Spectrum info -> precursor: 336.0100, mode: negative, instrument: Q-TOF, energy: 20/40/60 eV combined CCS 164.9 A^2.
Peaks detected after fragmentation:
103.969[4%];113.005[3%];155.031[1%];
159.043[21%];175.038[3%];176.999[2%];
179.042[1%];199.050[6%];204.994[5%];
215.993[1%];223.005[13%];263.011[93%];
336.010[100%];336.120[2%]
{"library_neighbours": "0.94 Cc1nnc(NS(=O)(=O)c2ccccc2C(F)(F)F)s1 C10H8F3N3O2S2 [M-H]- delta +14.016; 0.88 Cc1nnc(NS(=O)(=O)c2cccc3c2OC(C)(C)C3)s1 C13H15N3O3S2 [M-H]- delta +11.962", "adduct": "[M-H]-", "formula": "C11H10F3N3O2S2", "smiles": "Cc1nnc(NS(=O)(=O)c2cc(C(F)(F)F)ccc2C)s1", "name": "2-methyl-N-(5-methyl-1,3,4-thiadiazol-2-yl)-5-(trifluoromethyl)benzene-1-sulfonamide"}
